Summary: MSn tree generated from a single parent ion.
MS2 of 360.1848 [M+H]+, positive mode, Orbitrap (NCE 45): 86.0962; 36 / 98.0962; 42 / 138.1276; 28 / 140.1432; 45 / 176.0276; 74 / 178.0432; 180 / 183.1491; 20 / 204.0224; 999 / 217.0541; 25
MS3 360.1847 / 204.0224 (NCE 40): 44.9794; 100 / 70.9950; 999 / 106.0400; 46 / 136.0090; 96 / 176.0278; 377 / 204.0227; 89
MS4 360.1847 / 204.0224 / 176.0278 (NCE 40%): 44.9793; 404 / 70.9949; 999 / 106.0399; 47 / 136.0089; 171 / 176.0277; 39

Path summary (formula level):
C18H26N5OS+, minus C9H20N2 gives C9H6N3OS+, minus CO gives C8H6N3S+
{"formula": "C18H25N5OS", "smiles": "Cc1nc(-c2ncccn2)sc1C(=O)NCC1CCCN(C(C)C)C1"}
